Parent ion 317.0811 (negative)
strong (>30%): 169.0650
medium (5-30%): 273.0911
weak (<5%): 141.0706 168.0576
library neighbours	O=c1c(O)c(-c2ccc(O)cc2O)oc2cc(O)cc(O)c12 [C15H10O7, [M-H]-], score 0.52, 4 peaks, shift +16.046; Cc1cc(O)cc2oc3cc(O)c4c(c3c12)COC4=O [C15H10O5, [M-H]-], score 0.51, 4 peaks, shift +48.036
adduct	[M-H]-
formula	C20H14O4
fragments	273.0911 C19H13O2-; 169.0650 C12H9O-
neutral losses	CO2 (carbon dioxide) to 273.0911
class	Benzene and substituted derivatives / Benzophenones
smiles	O=C(O)c1ccccc1C(=O)c1ccc(O)c(-c2ccccc2)c1
name	Fendizoic acid
instrument	Orbitrap ID-X
collision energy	NCE 60
